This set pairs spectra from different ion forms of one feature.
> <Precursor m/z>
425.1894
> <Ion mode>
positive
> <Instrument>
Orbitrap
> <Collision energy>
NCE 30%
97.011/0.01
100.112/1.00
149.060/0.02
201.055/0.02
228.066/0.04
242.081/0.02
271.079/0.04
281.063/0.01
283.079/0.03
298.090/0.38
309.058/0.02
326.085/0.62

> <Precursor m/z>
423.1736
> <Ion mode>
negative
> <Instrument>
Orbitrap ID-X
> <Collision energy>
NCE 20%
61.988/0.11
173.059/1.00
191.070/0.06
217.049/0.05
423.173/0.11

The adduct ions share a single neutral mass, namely 424.1821 from 425.1894 as [M+H]+, 424.1809 from 423.1736 as [M-H]-.
1. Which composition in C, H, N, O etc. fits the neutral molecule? C24H28N2O3S
2. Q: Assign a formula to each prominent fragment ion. from the [M-H]- precursor, 173.059 C11H9O2-
3. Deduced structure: C1CCCCN(C(CNC(=O)c2cc(=O)c3c(C)cc(C)cc3o2)c2cccs2)C1
